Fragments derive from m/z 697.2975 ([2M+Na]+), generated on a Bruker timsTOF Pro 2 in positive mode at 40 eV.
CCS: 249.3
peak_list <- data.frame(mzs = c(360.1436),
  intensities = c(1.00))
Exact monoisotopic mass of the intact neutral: 337.1539. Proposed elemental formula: C18H19N5O2.
